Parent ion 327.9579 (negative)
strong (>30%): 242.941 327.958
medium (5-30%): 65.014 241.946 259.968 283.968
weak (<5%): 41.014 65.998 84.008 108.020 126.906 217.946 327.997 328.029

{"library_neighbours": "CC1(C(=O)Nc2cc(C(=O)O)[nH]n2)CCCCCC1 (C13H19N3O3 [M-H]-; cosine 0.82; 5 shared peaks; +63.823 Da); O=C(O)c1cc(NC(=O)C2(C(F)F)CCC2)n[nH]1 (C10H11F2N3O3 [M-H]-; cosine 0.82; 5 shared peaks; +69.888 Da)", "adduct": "[M-H]-", "formula": "C10H8IN3O2", "precursor_ion": "C10H7IN3O2-", "fragments": "283.968 C9H7IN3-; 65.014 C3HN2-", "smiles": "Nc1nc(Oc2ccc(I)cc2)cc(=O)[nH]1", "name": "2-amino-6-(4-iodophenoxy)-4-pyrimidinol", "instrument": "Orbitrap ID-X", "collision_energy": "20% (normalized)"}
